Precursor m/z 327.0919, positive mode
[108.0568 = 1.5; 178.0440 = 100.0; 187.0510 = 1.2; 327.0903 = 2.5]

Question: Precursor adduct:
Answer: [M+H]+
Question: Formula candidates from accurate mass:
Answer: C24H10N2 (+0.7 ppm), C16H14N4O2S (+2.7 ppm), C7H18Cl2F2N6O2 (+3.0 ppm), C10H19ClN4O4S (+9.4 ppm); 82 CHNOPSFCl formulas within 10 ppm
Question: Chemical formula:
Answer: C16H14N4O2S
Question: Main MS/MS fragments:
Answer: 178.0440 C8H8N3S+
Question: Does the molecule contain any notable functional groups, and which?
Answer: methoxy, nitrile, benzene ring, pyrazole, thiazole
Question: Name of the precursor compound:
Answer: 3-methoxy-4-{[2-(1-methyl-1H-pyrazol-4-yl)-1,3-thiazol-4-yl]methoxy}benzonitrile
Question: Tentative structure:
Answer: c1c(-c2nc(COc3ccc(C#N)cc3OC)cs2)cnn1C
Question: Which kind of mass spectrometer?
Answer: Bruker timsTOF Pro 2
Question: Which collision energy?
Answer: 20 eV
Question: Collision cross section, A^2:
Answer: 178.5
